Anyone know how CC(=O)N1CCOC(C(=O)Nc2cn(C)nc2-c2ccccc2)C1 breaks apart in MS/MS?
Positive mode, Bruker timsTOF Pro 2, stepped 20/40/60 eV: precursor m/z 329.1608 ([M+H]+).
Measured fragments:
**+++ above 30% of base peak** 329.1610 [C17H21N4O3+], 174.1030 [C10H12N3+], 86.0605 [C4H8NO+]
**++ 5-30%** 287.1511 [C15H19N4O2+], 133.0763, 128.0711 [C6H10NO2+], 106.0655 [C7H8N+]
**+ below 5%** 311.1526 [C17H19N4O2+], 240.1133 [C14H14N3O+], 184.0878 [C11H10N3+], 159.0804
